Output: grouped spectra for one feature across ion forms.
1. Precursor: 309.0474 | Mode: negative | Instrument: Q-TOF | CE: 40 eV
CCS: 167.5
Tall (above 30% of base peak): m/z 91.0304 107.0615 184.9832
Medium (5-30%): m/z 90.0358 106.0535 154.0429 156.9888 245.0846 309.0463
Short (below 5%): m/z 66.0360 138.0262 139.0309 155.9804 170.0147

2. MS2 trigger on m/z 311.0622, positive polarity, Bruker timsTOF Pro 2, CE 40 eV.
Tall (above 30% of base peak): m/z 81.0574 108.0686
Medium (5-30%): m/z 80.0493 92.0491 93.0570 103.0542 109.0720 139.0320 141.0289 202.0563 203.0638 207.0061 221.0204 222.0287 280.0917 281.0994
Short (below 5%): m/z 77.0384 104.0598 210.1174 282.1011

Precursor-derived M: 310.0547 from 309.0474 as [M-H]-; 310.0549 from 311.0622 as [M+H]+.
State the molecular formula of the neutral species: C14H15ClN2O2S
Main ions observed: from the [M+H]+ precursor, 108.0686 C6H8N2+, 103.0542 C8H7+, 93.0570 C6H7N+, 92.0491 C6H6N+, 80.0493 C5H6N+
Give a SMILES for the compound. Cc1cccc(NS(=O)(=O)c2cc(C)c(Cl)cc2C)n1
